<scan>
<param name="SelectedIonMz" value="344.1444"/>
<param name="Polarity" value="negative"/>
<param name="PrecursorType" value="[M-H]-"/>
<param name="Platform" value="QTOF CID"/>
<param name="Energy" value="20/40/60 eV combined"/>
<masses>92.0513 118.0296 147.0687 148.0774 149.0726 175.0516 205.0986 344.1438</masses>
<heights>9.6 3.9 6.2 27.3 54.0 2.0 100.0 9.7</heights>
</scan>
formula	C18H23N3O2S
groups	amide; benzene ring; thiazole
smiles	c1(C)nc(C)sc1C(C)N(C)C(=O)c1cccc(NC(=O)CC)c1
name	N-[1-(2,4-dimethyl-1,3-thiazol-5-yl)ethyl]-N-methyl-3-propanamidobenzamide
